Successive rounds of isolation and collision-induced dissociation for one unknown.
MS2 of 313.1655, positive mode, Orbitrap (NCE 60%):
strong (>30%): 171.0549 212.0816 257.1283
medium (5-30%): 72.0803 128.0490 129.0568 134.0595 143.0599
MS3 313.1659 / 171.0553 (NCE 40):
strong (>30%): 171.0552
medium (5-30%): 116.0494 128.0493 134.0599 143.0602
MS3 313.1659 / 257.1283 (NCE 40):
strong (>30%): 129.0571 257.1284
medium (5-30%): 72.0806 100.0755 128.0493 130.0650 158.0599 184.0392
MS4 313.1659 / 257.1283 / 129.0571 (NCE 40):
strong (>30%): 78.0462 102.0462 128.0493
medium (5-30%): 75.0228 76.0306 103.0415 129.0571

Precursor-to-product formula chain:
C17H21N4O2+, minus C2H4N2 gives C15H17N2O2+, minus C6H10NO2 gives C9H7N+
adduct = [M+H]+
formula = C17H20N4O2
smiles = CCN(CC)C(=O)Cn1ccc2ccc(-c3nnc(C)o3)cc21
